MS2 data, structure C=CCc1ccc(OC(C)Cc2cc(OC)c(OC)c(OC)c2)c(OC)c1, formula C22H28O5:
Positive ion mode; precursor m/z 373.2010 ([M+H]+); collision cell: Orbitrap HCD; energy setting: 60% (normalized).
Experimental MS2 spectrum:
91.0543(709)
107.0493(623)
119.0494(493)
121.0650(444)
135.0807(468)
136.0522(281)
147.0443(719)
147.0808(445)
148.0521(333)
149.0600(284)
151.0757(795)
153.0549(645)
163.0757(1000)
165.0550(424)
166.0628(496)
168.0785(336)
178.0994(860)
179.0708(915)
181.0864(980)
194.0942(542)
